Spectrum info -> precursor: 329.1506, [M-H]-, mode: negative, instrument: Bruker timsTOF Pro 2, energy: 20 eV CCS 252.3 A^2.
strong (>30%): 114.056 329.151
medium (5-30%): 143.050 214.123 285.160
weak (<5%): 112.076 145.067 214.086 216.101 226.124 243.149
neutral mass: 330.1580
precursor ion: C18H21N2O4-
fragments: 285.160 C17H21N2O2-; 214.123 C14H16NO-; 114.056 C5H8NO2-
neutral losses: CO2 (carbon dioxide) to 285.160
formula: C18H22N2O4
rdbe: 9
smiles: CC(=O)N1CCc2ccccc2C1CC(=O)N(CC(=O)O)C1CC1
name: 2-[2-(2-acetyl-1,2,3,4-tetrahydroisoquinolin-1-yl)-N-cyclopropylacetamido]acetic acid
